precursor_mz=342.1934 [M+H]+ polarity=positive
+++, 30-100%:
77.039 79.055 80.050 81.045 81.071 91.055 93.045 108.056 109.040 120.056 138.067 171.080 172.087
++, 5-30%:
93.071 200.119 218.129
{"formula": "C18H23N5O2", "precursor_ion": "C18H24N5O2+", "smiles": "OCc1ccnc(N2CC3CCCC3(c3nc(CC4CC4)no3)C2)n1", "instrument": "Bruker timsTOF Pro 2", "collision_energy": "60 eV", "ccs": "184.8"}
